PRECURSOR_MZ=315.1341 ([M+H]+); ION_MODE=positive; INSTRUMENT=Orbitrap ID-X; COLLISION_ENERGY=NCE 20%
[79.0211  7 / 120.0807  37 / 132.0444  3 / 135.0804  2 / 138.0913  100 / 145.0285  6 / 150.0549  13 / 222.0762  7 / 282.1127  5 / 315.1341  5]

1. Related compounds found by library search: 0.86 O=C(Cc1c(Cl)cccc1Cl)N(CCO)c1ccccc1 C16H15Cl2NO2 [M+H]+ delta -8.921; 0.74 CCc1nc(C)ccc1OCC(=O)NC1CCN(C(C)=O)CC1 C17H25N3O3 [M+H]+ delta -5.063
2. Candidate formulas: C17H18N2O4 (+0.5 ppm), C10H24ClN4O3P (-2.0 ppm), C18H14N6 (-3.7 ppm); 24 CHNOPSFCl formulas within 5 ppm
3. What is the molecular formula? C17H18N2O4
4. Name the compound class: Phenylacetamides
5. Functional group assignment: amide, alcohol, benzene ring
6. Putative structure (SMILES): O=C(NO)c1ccc(CC(=O)N(CCO)c2ccccc2)cc1
7. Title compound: HPOB
